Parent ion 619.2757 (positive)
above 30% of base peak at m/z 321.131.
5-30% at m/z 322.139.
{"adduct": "[2M+Na]+", "neutral_mass": "298.1430", "formula": "C16H18N4O2", "precursor_ion": "C32H36N8NaO4+", "instrument": "Bruker timsTOF Pro 2", "collision_energy": "20 eV", "ccs": "245.9"}
